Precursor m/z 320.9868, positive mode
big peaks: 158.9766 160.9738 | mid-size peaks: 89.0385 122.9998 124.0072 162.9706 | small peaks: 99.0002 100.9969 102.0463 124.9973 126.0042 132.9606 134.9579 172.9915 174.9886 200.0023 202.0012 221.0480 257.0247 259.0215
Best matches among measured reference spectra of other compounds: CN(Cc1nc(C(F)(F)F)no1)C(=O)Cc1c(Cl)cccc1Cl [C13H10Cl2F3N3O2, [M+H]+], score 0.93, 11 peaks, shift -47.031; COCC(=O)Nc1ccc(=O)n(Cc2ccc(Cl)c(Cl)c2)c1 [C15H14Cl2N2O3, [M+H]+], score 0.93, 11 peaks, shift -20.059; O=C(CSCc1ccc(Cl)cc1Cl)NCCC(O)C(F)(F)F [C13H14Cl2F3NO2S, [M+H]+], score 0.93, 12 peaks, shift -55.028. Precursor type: [M+H]+. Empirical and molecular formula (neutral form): C11H10Cl2N2O3S. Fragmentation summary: 158.9766 C7H5Cl2+, 122.9998 C7H4Cl+, 89.0385 C7H5+. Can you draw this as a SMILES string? Cc1noc(CS(=O)(=O)Cc2ccc(Cl)cc2Cl)n1. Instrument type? Bruker timsTOF Pro 2. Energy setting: stepped 20/40/60 eV. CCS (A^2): 160.2.
